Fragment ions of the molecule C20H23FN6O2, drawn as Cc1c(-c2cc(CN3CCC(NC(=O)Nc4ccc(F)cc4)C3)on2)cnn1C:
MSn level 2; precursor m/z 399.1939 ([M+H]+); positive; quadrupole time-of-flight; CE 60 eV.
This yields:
peak       m/z (Th)   Relative   label
1          82.0660    100        C5H8N+
2          125.0715   27
3          99.0923    11         C5H11N2+
4          122.0709   8          C6H8N3+
5          148.0875   8
6          80.0504    6
7          70.0660    4          C4H8N+
8          67.0426    3          C4H5N+
9          134.0676   3
10         110.0722   3
11         121.0767   3
